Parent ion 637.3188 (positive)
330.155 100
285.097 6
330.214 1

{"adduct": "[2M+Na]+", "formula": "C14H21N5O3", "precursor_ion": "C28H42N10NaO6+", "fragments": "330.155 C14H21N5NaO3+; 285.097 C12H14N4NaO3+", "smiles": "CCNC(=O)NC(=O)CN(C)CC(=O)Nc1cccc(C)n1", "instrument": "Bruker timsTOF Pro 2", "collision_energy": "20 eV", "ccs": "241.2"}
